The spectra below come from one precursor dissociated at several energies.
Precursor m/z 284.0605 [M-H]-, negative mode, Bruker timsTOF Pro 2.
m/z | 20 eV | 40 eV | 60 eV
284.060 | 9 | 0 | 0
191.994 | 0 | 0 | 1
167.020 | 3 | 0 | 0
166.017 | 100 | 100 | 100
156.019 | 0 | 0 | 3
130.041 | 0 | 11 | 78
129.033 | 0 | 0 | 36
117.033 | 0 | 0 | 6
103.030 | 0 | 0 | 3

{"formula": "C15H12ClN3O", "smiles": "c12nc(NC(=O)Cc3ccccc3)[nH]c1cccc2Cl"}
